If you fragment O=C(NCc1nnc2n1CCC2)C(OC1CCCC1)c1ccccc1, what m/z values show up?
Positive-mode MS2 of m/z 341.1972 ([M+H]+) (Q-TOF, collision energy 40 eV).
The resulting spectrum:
STRONG at m/z 122.0717 [C6H8N3+], 227.1296 [C13H15N4+], 255.1245 [C14H15N4O+].
MEDIUM at m/z 79.0550 [C6H7+], 91.0548 [C7H7+], 107.0495 [C7H7O+], 110.0718 [C5H8N3+], 118.0655 [C8H8N+], 137.0827 [C6H9N4+], 139.0982 [C6H11N4+], 149.0823 [C7H9N4+], 198.1029, 199.1103, 273.1349 [C14H17N4O2+].
WEAK at m/z 106.0657 [C7H8N+], 146.0602 [C9H8NO+], 341.1982 [C19H25N4O2+].
Collision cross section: 188.4
